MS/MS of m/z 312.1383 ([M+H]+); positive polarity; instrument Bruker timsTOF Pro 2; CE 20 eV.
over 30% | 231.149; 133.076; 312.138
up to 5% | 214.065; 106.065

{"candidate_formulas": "C14H19ClFN5 (-0.9 ppm), C14H21N3O3S (+2.1 ppm), C10H20F2N5O2P (-4.0 ppm), C9H22ClN7OS (+4.9 ppm), C12H18FN7S (-5.8 ppm); 34 CHNOPSFCl formulas within 10 ppm", "formula": "C14H21N3O3S", "precursor_ion": "C14H22N3O3S+", "fragments": "231.149 C14H19N2O+, 133.076 C8H9N2+", "smiles": "CCC(CC)C(=O)Nc1ccc2c(c1)N(S(N)(=O)=O)CC2"}
